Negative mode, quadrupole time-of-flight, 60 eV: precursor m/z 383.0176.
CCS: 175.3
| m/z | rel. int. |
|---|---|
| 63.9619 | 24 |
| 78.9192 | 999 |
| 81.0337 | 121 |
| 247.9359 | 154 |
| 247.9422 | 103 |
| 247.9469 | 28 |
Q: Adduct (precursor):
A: [M-H]-
Q: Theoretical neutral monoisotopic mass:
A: 384.0256
Q: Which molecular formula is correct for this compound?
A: C14H17BrN4O2S
Q: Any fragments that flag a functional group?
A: 78.9192 = bromide
Q: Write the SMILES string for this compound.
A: Cc1cc(Br)ccc1S(=O)(=O)N1CCCCC1c1nc[nH]n1
